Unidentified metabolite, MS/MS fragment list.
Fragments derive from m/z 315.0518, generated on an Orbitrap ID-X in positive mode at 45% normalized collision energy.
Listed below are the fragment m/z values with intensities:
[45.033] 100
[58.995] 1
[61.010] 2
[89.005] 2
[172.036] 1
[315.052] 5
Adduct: [M+H]+
Formula: C12H9F3N4OS
Groups: methoxy; benzene ring; trifluoromethyl
Smiles: COCc1nn2c(-c3ccc(C(F)(F)F)cc3)nnc2s1
